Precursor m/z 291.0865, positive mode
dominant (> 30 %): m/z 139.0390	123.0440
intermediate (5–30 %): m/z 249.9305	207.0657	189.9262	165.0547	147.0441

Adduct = [M+H]+
Neutral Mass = 290.0790
Formula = C15H14O6
Fragments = 165.0547 C9H9O3+, 139.0390 C7H7O3+, 123.0440 C7H7O2+
Smiles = Oc1cc(O)c2c(c1)OC(c1ccc(O)c(O)c1)C(O)C2
Reported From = Camellia sinensis, Vitis vinifera, Malus pumila and others
Instrument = Orbitrap ID-X
Collision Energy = 20% (normalized)
